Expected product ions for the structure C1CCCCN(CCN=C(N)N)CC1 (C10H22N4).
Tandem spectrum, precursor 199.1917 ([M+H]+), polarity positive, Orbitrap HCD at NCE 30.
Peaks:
**WEAK** 44.049 [C2H6N+] / 72.080 [C4H10N+]
**MEDIUM** 199.192 [C10H23N4+]
**STRONG** 86.071 [C3H8N3+] / 140.143 [C9H18N+]
